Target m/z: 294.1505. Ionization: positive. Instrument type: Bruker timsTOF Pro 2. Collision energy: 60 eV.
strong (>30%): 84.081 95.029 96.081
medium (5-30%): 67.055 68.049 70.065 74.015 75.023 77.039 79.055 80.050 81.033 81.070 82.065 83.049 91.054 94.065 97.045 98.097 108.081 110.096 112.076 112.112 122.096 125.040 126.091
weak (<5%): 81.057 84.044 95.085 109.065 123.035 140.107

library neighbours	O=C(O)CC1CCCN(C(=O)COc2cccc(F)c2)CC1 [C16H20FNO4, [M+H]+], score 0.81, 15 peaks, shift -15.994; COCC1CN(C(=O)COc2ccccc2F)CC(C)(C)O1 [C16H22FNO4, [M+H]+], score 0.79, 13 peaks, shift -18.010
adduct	[M+H]+
formula	C16H20FNO3
fragments	96.081 C6H10N+, 95.029 C6H4F+, 84.081 C5H10N+
smiles	O=C(COc1ccc(F)cc1)N1CCCC2(CCOC2)C1
